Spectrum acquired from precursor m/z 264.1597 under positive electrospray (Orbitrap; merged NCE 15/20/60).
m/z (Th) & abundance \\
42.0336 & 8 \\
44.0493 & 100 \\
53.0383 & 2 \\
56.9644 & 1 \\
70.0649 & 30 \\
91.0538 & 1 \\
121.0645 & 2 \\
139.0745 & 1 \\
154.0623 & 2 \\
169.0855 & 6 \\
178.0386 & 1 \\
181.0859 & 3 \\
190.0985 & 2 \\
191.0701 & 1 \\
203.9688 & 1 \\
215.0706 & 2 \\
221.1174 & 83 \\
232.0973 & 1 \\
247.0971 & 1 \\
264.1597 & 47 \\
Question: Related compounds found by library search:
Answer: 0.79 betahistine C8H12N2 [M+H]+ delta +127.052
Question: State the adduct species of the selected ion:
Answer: [M+H-H2O]+
Question: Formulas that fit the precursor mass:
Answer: C15H23NO4 (+1.0 ppm), C13H25F2NOS (+1.8 ppm), C12H24FNO5 (-3.1 ppm), C16H19N5 (-3.8 ppm); 7 CHNOPSFCl formulas within 5 ppm
Question: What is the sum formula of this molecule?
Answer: C15H23NO4
Question: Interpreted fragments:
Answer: 221.1174 C13H17O3+, 70.0649 C4H8N+, 44.0493 C2H6N+
Question: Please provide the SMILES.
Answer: COc1cc(OC)c(C2CCN(C)CC2O)c(OC)c1
